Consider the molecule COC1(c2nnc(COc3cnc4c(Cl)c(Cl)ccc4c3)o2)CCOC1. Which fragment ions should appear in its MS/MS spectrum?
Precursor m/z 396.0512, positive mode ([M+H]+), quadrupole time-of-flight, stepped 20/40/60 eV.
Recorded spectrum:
97.0290 7
151.0509 8
184.9801 58
197.9880 5
212.9750 31
213.9828 47
364.0257 11
396.0521 100
Collision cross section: 184.5
